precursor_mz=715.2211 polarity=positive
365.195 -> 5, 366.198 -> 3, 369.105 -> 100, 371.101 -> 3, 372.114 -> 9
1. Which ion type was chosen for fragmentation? [2M+Na]+
2. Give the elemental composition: C18H19FN2O2S
3. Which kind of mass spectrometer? Bruker timsTOF Pro 2
4. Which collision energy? 40 eV
5. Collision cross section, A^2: 254.6
